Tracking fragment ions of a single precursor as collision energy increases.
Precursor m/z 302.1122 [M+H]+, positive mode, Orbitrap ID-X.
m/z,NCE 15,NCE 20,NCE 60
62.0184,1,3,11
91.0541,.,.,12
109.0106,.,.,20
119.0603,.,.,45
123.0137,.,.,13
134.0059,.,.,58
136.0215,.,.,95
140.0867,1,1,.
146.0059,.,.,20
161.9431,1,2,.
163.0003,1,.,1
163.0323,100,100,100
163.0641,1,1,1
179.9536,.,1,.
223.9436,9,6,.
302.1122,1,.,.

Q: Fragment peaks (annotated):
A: 163.0323 C8H7N2S+, 146.0059 C8H4NS+, 134.0059 C7H4NS+, 91.0541 C7H7+
Q: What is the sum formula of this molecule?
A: C16H16FN3S
Q: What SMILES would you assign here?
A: Fc1ccc(CCNCc2cn[nH]c2-c2cccs2)cc1
